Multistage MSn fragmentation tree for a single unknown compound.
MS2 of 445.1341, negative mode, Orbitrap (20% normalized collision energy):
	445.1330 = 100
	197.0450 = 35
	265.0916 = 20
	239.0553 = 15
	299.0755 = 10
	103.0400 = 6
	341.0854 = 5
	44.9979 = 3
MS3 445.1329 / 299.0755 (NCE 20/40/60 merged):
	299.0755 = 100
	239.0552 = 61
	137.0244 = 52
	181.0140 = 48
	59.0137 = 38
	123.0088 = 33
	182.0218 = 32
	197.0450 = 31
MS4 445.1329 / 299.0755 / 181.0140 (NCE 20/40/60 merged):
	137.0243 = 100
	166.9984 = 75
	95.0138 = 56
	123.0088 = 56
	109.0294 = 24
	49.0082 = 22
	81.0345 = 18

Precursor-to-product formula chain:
C19H25O12-, minus C6H10O4 gives C13H15O8-, minus C5H10O3 gives C8H5O5-
Which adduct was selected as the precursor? [M-H]-
Provide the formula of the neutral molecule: C19H26O12
Ontology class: Hydrolyzable tannins
Give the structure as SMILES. C(C)(C)(OC1OC(COC(=O)c2cc(OC)c(O)c(OC)c2)C(O)C(O)C1O)C(=O)O
